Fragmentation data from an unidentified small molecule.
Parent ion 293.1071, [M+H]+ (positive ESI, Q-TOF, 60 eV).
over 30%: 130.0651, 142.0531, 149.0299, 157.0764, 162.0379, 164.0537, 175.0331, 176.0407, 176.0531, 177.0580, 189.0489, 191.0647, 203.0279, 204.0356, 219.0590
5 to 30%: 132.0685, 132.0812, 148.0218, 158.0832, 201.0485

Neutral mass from [M+H]+: 293.1071 - 1.0073 = 292.0998 Da.
My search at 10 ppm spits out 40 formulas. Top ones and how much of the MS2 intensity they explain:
C7H15F3N4O5 +1.3 ppm, 77%
C13H16N4O2S +1.5 ppm, 96%
C10H14F2N4O4 +5.2 ppm, 76%
C6H19ClFN6O2P +6.4 ppm, 68%
C15H14F2N2O2 -8.6 ppm, 65%
best_formula=C13H16N4O2S ppm_error=+1.5 rdbe=8
Fragments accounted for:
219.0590 C11H11N2OS+, loss of C2H6N2O
204.0356 C10H8N2OS+, loss of C3H9N2O
203.0279 C10H7N2OS+, loss of C3H10N2O
176.0531 C10H10NS+, loss of C3H7N3O2
176.0407 C9H8N2S+, loss of C4H9N2O2
175.0331 C9H7N2S+, loss of C4H10N2O2
162.0379 C9H8NS+, loss of C4H9N3O2
Identity: 1-{2-[(3-cyano-4,6-dimethylpyridin-2-yl)sulfanyl]propanoyl}-3-methylurea, C13H16N4O2S, structure CNC(=O)NC(=O)C(C)Sc1nc(C)cc(C)c1C#N.
